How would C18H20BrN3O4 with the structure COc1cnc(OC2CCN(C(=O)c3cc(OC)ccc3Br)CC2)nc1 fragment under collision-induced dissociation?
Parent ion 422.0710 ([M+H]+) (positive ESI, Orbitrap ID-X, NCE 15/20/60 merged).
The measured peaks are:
78.0460 45
124.0514 124
127.0499 190
163.0622 51
169.9358 32
182.9548 22
202.9696 22
212.9543 805
294.0124 41
296.0280 999
422.0699 75
